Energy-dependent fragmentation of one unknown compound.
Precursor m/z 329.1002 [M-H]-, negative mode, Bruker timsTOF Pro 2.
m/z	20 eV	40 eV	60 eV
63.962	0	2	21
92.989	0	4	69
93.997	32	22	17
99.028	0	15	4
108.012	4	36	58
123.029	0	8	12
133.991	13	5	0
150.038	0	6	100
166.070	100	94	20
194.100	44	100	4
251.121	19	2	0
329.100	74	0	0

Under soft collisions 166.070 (C9H12NS-) leads; under hard collisions 150.038 (C8H8NS-) leads.
Fragment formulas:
194.100 C11H16NS-, 166.070 C9H12NS-, 150.038 C8H8NS-, 133.991 C3H4NO3S-, 108.012 C2H6NO2S-, 93.997 CH4NO2S-, 92.989 CH3NO2S-, 63.962 O2S-
Predicted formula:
C14H22N2O3S2
Proposed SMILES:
CNS(=O)(=O)CC(=O)N(Cc1cc2c(s1)CCC2)C(C)C
